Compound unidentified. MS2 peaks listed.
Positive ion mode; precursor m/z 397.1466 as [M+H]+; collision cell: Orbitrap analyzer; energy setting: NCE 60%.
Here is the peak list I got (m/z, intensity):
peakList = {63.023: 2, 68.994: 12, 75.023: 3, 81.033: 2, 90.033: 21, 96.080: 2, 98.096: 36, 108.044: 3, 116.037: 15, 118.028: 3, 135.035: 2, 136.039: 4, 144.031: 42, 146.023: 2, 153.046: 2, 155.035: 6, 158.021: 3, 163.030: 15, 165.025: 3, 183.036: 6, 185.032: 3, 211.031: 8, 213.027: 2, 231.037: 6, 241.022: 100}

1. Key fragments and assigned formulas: 241.022 C10H4F3N2O2+, 144.031 C8H4N2O+, 136.039 C7H6NO2+, 118.028 C7H4NO+, 116.037 C7H4N2+, 98.096 C6H12N+, 90.033 C6H4N+, 68.994 CF3+
2. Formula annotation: C18H19F3N4O3
3. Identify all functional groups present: amide; benzene ring; piperidine; trifluoromethyl
4. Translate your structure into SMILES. CC(=O)NCC1CCN(C(=O)c2ccc(-c3noc(C(F)(F)F)n3)cc2)CC1
